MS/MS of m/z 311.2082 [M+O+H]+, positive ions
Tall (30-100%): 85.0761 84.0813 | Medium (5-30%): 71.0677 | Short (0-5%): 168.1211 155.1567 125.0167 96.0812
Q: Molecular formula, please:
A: C15H26N4O2
Q: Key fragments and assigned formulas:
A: 96.0812 C6H10N+; 85.0761 C4H9N2+; 84.0813 C5H10N+
Q: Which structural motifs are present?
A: amide, lactam, secondary amine, tertiary amine, piperazine, pyrrolidine
Q: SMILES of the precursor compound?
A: O=C1CNCCN1CC(=O)N1CCC(CN2CCCC2)C1
Q: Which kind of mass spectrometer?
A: Bruker timsTOF Pro 2
Q: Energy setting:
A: 60 eV
Q: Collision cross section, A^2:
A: 168.7
